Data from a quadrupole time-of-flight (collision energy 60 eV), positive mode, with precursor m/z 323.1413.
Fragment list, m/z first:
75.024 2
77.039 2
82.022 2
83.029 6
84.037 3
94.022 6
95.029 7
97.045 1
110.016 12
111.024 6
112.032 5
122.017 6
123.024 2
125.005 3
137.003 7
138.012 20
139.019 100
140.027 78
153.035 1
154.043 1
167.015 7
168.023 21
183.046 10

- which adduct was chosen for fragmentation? [M+H]+
- Chemical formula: C16H19FN2O4
- Structure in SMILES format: COc1ccc(F)c(C(=O)N2CCCC3C(=O)NCC32)c1OC
